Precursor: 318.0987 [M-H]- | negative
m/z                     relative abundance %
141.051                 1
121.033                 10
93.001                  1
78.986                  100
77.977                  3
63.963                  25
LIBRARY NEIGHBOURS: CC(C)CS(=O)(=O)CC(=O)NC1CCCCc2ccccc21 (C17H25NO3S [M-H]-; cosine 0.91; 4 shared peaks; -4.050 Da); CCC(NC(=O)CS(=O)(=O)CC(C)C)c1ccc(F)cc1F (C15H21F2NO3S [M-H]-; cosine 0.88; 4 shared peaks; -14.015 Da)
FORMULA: C14H19F2NO3S
FRAGMENTS: 121.033 C4H9O2S-, 78.986 CH3O2S-, 63.963 O2S-
SMILES: CCCS(=O)(=O)CC(=O)NCC(C)c1ccc(F)c(F)c1
INSTRUMENT: Bruker timsTOF Pro 2
COLLISION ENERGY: 40 eV
CCS: 173.0
